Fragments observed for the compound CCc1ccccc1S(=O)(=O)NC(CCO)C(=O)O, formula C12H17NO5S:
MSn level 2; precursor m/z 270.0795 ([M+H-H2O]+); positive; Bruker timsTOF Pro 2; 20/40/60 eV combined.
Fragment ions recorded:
{"productMz": [77.040, 79.055, 103.056, 105.071, 169.034], "height": [52, 19, 10, 100, 14], "annotation": ["C6H5+", "C6H7+", "", "C8H9+", "C8H9O2S+"]}
Collision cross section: 216.4
